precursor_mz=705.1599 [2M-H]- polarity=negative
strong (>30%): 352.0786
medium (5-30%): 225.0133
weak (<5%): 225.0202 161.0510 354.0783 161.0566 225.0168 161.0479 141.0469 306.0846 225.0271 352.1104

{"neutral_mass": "353.0846", "formula": "C15H16FN3O4S", "precursor_ion": "C30H31F2N6O8S2-", "smiles": "c1(F)ccccc1-n1cc(S(=O)(=O)N2CCCCC2C(=O)O)cn1", "instrument": "Bruker timsTOF Pro 2", "collision_energy": "40 eV", "ccs": "238.4"}
